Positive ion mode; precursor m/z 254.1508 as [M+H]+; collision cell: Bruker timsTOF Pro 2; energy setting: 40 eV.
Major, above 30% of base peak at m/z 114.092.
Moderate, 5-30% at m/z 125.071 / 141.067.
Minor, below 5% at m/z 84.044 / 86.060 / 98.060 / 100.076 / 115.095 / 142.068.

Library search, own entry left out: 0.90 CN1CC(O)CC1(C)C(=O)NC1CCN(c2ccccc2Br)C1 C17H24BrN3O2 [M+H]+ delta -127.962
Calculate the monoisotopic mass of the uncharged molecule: 253.1426
Best-fit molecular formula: C12H19N3O3
Label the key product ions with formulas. 141.067 C6H9N2O2+; 125.071 C6H9N2O+; 114.092 C6H12NO+
Suggested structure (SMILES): CC1COCCN1Cc1cc(=O)n(C)c(=O)n1C
